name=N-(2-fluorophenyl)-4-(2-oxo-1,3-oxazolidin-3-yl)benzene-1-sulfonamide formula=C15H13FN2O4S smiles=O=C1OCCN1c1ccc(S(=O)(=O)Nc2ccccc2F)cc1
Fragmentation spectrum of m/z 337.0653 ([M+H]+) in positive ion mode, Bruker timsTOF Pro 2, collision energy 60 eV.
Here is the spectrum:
(77.039,40.1)  (78.034,3.9)  (79.059,4.1)  (83.030,12.3)  (89.040,7.8)  (90.034,14.7)  (90.047,6.9)  (91.055,100.0)  (102.033,3.5)  (106.066,4.6)  (107.072,5.3)  (111.048,9.5)  (116.052,4.9)  (117.058,72.4)  (134.062,40.8)
CCS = 245.3
